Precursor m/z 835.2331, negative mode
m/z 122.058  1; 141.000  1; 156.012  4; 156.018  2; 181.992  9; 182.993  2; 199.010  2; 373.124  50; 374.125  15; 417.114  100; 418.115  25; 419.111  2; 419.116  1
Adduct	[2M-H]-
Formula	C20H22N2O6S
Fragments	181.992 C7H4NO3S-; 156.012 C6H6NO2S-
Groups	ester; amide; phenol; methoxy; sulfonamide; benzene ring; piperidine
Smiles	COC(=O)c1ccccc1S(=O)(=O)N1CCC(C(=O)Nc2cccc(O)c2)CC1
Instrument	Bruker timsTOF Pro 2
Collision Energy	40 eV
Ccs	264.9
